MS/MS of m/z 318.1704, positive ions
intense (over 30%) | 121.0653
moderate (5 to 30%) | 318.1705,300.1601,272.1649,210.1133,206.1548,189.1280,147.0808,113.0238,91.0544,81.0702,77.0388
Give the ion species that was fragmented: [M+H]+
What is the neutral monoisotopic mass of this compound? 317.1627
Assigned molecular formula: C18H23NO4
Which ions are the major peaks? 300.1601 C18H22NO3+, 210.1133 C11H16NO3+, 206.1548 C13H20NO+, 121.0653 C8H9O+, 113.0238 C5H5O3+
Give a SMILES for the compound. c1cc(OC)ccc1CC1CCCCN1C(=O)C1CC1C(=O)O
MS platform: Bruker timsTOF Pro 2
CE: 20/40/60 eV combined
CCS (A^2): 169.6
